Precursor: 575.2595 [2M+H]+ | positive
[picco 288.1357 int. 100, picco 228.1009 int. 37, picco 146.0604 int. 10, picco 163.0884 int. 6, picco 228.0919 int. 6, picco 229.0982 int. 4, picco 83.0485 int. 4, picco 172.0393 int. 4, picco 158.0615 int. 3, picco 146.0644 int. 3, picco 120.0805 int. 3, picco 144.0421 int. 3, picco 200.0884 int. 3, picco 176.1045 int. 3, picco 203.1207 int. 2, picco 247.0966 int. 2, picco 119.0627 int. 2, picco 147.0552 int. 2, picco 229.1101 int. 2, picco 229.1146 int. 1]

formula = C15H17N3O3
fragments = 288.1357 C15H18N3O3+; 228.1009 C14H14NO2+; 146.0604 C9H8NO+
smiles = c1(NC(=O)C2CC2C)ccc(C2CC(=O)NC(=O)N2)cc1
instrument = Bruker timsTOF Pro 2
collision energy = stepped 20/40/60 eV
ccs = 233.5
